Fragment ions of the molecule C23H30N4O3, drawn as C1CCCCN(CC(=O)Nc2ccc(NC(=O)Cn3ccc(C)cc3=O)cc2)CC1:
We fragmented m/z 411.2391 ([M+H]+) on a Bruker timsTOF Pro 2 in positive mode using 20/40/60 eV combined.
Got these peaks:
**HIGH, 30-100%** 122.0611 [C7H8NO+], 126.1287 [C8H16N+], 150.0558 [C8H8NO2+], 411.2402 [C23H31N4O3+]
**MID, 5-30%** 94.0662 [C6H8N+], 262.1922 [C15H24N3O+]
**LOW, 0-5%** 92.0504 [C6H6N+]
